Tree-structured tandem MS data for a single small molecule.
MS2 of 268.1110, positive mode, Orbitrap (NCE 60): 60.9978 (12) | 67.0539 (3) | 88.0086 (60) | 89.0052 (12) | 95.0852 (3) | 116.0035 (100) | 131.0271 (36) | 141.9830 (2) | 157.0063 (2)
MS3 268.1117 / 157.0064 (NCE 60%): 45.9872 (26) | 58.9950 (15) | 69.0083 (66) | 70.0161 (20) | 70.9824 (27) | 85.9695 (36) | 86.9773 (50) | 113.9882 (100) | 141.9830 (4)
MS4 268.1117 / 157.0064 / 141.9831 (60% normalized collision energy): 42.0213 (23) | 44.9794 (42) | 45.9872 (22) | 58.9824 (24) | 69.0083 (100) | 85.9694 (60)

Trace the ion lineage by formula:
C12H18N3O2S+, minus C7H13N gives C5H5N2O2S+, minus CH3 gives C4H2N2O2S+
PRECURSOR_TYPE: [M+H]+. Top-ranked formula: C12H17N3O2S. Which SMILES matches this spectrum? COc1cnc(NC(=O)NCC2CC=CCC2)s1. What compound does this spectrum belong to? 1-[(cyclohex-3-en-1-yl)methyl]-3-(5-methoxy-1,3-thiazol-2-yl)urea.
